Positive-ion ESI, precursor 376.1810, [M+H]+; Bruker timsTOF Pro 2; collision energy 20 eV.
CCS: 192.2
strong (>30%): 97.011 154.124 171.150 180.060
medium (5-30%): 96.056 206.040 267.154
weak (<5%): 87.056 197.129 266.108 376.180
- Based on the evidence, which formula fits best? C18H25N5O2S
- How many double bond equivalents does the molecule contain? 9
- What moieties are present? amide, urea, thiophene, pyrazole
- SMILES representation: O=C(CC1CCCC1)NCCNC(=O)Nc1ccnn1Cc1cccs1
